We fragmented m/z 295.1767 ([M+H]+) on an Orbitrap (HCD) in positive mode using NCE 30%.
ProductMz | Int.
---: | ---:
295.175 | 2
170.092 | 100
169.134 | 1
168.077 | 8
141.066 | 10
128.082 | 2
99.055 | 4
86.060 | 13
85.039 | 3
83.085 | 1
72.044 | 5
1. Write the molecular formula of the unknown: C14H22N4O3
2. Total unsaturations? 6
3. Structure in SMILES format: Cc1nnc(C2CN(C(=O)NCC3CCCC3)CCO2)o1
